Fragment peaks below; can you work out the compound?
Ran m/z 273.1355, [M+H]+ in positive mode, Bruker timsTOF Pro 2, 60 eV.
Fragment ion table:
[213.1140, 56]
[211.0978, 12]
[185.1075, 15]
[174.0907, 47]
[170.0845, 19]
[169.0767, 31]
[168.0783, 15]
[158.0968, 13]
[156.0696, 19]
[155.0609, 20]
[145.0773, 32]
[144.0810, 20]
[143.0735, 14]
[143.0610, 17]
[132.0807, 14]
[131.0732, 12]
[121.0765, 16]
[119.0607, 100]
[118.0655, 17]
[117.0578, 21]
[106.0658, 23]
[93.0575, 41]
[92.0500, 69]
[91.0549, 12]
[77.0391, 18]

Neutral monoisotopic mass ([M+H]+): 273.1355 - 1.0073 = 272.1282 Da
Note: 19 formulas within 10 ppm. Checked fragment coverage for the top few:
C11H17FN4O3 -0.9 ppm, 63%
C12H21N2O3P -2.8 ppm, 58%
C14H16N4O2 +3.3 ppm, 90%
C11H20N4O2S -9.1 ppm, 53%
The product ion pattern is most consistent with C14H16N4O2 (mass error +3.3 ppm, RDBE 9).
Identify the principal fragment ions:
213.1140 C12H13N4+, loss of C2H4O2
211.0978 C12H11N4+, loss of C2H6O2
168.0783 C7H10N3O2+, loss of C7H7N
93.0575 C6H7N+, loss of C8H10N3O2
92.0500 C6H6N+, loss of C8H11N3O2
77.0391 C6H5+, loss of C8H12N4O2
The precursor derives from methyl 3-(6-methylpyridin-2-yl)-5H,6H,7H,8H-[1,2,4]triazolo[4,3-a]pyridine-6-carboxylate (C14H16N4O2), SMILES COC(=O)C1CCc2nnc(-c3cccc(C)n3)n2C1.
